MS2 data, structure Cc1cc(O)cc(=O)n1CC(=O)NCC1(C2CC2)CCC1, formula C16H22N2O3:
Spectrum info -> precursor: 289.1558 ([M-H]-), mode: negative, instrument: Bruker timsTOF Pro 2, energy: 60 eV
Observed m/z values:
80.0497 74 C5H6N-
81.0224 116 C4H3NO-
82.0294 295 C4H4NO-
92.0505 91 C6H6N-
94.0297 184 C5H4NO-
94.0654 723 C6H8N-
96.0446 999 C5H6NO-
108.0455 96 C6H6NO-
124.0400 282 C6H6NO2-
136.0402 395 C7H6NO2-
138.0564 171 C7H8NO2-
162.0443 181 C8H6N2O2-
CCS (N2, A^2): 171.1
